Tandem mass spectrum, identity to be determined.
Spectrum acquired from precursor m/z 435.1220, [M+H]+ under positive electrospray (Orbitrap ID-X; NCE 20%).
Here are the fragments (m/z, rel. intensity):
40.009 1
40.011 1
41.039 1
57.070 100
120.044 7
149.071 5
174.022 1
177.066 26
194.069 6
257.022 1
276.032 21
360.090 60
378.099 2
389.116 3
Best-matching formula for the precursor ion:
C20H23N2O7S+
Composition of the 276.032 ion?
C13H10NO4S+
Molecular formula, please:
C20H22N2O7S
Compute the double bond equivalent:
11
Assigned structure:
CC(C)(C)C(=O)Oc1ccc(S(=O)(=O)Nc2ccccc2C(=O)NCC(=O)O)cc1
Proper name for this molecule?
Sivelestat
